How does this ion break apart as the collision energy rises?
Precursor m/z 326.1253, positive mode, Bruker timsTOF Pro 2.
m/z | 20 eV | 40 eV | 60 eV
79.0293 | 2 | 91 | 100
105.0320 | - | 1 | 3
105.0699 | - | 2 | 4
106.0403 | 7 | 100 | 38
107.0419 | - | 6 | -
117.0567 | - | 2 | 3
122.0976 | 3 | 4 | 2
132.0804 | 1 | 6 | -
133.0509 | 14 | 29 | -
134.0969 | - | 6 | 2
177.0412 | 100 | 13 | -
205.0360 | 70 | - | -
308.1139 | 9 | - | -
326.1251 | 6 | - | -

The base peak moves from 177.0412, C7H5N4O2+, at the lowest energy to 79.0293, C4H3N2+, at the highest.
{"adduct": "[M+H]+", "formula": "C16H15N5O3", "name": "N-(2,3-dimethylphenyl)-2-[5-oxo-3-(pyrimidin-2-yl)-4,5-dihydro-1,2,4-oxadiazol-4-yl]acetamide", "smiles": "Cc1cccc(NC(=O)Cn2c(-c3ncccn3)noc2=O)c1C"}
